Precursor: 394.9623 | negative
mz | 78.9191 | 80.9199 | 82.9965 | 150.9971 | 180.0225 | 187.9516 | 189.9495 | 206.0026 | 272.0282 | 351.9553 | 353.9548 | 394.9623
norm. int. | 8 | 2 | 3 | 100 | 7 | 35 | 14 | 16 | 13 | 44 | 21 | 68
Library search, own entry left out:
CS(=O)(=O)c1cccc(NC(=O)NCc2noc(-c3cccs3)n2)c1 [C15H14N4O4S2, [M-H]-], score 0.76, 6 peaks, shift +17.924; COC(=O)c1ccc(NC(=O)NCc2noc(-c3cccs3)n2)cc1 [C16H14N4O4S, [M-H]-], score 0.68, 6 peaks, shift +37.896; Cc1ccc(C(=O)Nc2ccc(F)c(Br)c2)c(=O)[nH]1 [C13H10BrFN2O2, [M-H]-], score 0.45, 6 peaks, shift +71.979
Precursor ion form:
[M-H]-
Write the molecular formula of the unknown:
C14H10BrFN4O2S
Top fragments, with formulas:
206.0026 C8H4N3O2S-; 187.9516 C6H4BrFN-; 150.9971 C6H3N2OS-; 82.9965 C4H3S-; 78.9191 Br-
Diagnostic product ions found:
78.9191 = bromide
Elucidated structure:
N(C(=O)NCc1noc(-c2cccs2)n1)c1ccc(F)cc1Br
Compound:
1-(2-bromo-4-fluorophenyl)-3-{[5-(thiophen-2-yl)-1,2,4-oxadiazol-3-yl]methyl}urea
Instrument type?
Bruker timsTOF Pro 2
Which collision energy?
20 eV
Collision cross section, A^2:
181.4
